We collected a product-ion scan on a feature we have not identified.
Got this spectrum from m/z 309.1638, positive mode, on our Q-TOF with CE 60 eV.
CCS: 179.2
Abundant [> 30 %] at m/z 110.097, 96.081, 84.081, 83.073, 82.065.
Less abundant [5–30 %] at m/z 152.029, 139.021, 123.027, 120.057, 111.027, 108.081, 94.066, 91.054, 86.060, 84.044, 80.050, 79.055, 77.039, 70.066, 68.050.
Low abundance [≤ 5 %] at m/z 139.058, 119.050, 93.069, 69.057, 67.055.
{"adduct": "[M+H]+", "formula": "C16H24N2O2S", "smiles": "S(C)c1ccc(OCCN2CCCC(C(=O)NC)C2)cc1"}
